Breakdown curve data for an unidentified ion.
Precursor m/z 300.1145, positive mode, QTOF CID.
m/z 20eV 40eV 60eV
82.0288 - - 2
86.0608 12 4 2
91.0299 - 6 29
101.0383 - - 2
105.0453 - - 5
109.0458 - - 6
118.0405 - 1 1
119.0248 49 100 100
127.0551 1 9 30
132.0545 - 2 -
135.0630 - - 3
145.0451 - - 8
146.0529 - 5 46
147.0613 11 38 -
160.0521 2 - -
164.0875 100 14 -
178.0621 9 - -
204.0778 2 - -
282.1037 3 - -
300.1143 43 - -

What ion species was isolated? [M+H]+. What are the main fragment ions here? 164.0875 C10H11FN+; 147.0613 C10H8F+; 146.0529 C10H7F+; 86.0608 C4H8NO+. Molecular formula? C16H14FN3O2. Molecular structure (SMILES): C1(O)CC(c2ccc(F)cc2)N(C(=O)c2c[nH]c(C#N)c2)C1.
